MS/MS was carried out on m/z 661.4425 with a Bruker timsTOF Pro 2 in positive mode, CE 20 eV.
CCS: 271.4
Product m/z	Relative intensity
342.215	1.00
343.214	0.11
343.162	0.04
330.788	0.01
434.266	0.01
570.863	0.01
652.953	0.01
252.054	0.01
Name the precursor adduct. [2M+Na]+
Molecular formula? C18H29N3O2
Give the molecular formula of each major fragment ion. 342.215 C18H29N3NaO2+
Resolved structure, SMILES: CC(C)(C)c1cnc(CCC(=O)NC2CCN3CCCC3C2)o1
